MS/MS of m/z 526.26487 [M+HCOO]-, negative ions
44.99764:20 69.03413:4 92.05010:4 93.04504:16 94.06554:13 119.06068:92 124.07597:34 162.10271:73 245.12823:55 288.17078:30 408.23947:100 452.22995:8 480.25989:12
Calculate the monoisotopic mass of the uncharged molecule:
481.2689
Formula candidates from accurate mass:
C29H37ClFN3 (+1.4 ppm), C21H41ClFN5O2S (+2.7 ppm), C26H35N5O4 (-4.6 ppm); 56 CHNOPSFCl formulas within 5 ppm
Elemental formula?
C26H35N5O4
The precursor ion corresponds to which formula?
C27H36N5O6-
Note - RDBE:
12
Enter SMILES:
CCOC(=O)c1[nH]c(C)c(C(=O)N2CCC(CC(=O)N3CCN(c4ccccn4)CC3)CC2)c1C
Which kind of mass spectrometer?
Orbitrap ID-X
CE:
NCE 60%
